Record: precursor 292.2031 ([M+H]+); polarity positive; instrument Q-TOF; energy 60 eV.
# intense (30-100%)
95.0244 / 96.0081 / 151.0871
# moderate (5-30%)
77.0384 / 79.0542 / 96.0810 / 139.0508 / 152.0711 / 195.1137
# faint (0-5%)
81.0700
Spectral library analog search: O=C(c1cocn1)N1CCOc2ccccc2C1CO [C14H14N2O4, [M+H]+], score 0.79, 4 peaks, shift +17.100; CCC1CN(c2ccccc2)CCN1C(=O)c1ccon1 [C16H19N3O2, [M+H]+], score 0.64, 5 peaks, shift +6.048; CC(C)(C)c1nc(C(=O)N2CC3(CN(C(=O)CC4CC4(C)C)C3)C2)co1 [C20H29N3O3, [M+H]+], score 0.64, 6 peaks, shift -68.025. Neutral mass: 291.1947. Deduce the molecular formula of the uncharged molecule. C16H25N3O2. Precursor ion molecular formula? C16H26N3O2+. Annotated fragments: 152.0711 C8H10NO2+, 151.0871 C8H11N2O+, 139.0508 C6H7N2O2+, 96.0081 C4H2NO2+, 95.0244 C4H3N2O+. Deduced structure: CC(C)(C)c1nc(C(=O)N2CCNCCC23CCC3)co1.
